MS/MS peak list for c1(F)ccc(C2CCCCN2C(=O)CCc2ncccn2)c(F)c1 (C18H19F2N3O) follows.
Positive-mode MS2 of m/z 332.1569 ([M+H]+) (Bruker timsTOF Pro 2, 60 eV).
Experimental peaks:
strong (>30%): 107.0610
medium (5-30%): 80.0502 135.0558 [C7H7N2O+]
weak (<5%): 78.0345 79.0299 127.0361 [C7H5F2+]
Ion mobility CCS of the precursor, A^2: 175.3
